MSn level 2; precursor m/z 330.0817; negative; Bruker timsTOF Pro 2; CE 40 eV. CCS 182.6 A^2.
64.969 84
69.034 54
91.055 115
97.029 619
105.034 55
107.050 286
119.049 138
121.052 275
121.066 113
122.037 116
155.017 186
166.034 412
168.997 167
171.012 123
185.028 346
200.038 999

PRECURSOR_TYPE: [M-H]-
Monoisotopic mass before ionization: 331.0890
Which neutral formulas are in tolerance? C14H18FNO5S (0.0 ppm), C10H23ClN3O3PS (+1.1 ppm), C18H18FNS2 (+7.6 ppm); 64 CHNOPSFCl formulas within 10 ppm
Proposed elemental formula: C14H18FNO5S
Which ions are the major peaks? 200.038 C8H10NO3S-, 185.028 C8H9O3S-, 166.034 C5H9FNO2S-, 107.050 C7H7O-, 97.029 C5H5O2-
Count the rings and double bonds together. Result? 6
Proposed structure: COc1ccc(C)cc1S(=O)(=O)N1CCC(C(F)C(=O)O)C1
